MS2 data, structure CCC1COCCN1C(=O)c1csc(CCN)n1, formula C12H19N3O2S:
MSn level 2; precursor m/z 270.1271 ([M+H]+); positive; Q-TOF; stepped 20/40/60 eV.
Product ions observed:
30-100% | 241.101; 126.002; 270.128; 155.028
5-30% | 169.044; 127.033; 98.007; 138.002; 125.018; 187.055; 198.070
0-5% | 173.038; 84.976; 70.996; 110.006; 144.012
